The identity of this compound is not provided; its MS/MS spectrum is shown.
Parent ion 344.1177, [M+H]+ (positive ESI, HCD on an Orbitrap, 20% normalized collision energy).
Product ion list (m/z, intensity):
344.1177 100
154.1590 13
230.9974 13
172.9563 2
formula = C17H23Cl2NO2
smiles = CC(CN1C(C)CCCC1C)OC(=O)c1ccc(Cl)cc1Cl
